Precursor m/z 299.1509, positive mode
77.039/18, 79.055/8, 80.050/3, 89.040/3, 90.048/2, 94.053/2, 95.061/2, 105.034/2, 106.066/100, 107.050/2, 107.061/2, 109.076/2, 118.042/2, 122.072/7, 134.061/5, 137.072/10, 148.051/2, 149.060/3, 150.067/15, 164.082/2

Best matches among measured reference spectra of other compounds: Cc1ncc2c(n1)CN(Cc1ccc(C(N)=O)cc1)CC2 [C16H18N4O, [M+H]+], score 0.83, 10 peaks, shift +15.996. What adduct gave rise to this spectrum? [M+H]+. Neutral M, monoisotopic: 298.1430. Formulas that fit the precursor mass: C9H18N10S (-0.1 ppm), C11H21F3N4S (-0.9 ppm), C16H18N4O2 (+2.2 ppm); 28 CHNOPSFCl formulas within 10 ppm. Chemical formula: C16H18N4O2. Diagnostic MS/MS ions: 105.034 = benzoyl, 77.039 = phenyl. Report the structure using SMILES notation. COc1cc2c(nn1)CCN(Cc1ccc(C(N)=O)cc1)C2. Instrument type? Bruker timsTOF Pro 2. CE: 60 eV. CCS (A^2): 193.3.
